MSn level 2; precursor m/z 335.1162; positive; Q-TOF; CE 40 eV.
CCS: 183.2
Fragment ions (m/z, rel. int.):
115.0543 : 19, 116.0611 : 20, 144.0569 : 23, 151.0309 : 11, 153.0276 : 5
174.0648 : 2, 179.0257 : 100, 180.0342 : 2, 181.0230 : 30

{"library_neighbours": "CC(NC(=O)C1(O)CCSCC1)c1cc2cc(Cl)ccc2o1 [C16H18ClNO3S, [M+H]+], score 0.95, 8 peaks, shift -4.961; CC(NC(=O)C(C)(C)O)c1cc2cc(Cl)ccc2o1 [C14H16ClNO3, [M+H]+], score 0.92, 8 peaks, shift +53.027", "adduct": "[M+H]+", "neutral_mass": "334.1084", "candidate_formulas": "C17H19ClN2O3 (+1.5 ppm), C16H19N2O4P (+2.0 ppm), C15H23FO3S2 (+5.0 ppm), C10H15F5N4O3 (+7.5 ppm), C9H24FN4O2PS2 (+8.1 ppm); 79 CHNOPSFCl formulas within 10 ppm", "formula": "C17H19ClN2O3", "fragments": "179.0257 C10H8ClO+, 151.0309 C9H8Cl+, 116.0611 C9H8+, 115.0543 C9H7+", "smiles": "CCN1CC(C(=O)NC(C)c2cc3cc(Cl)ccc3o2)CC1=O", "name": "N-[1-(5-chloro-1-benzofuran-2-yl)ethyl]-1-ethyl-5-oxopyrrolidine-3-carboxamide"}
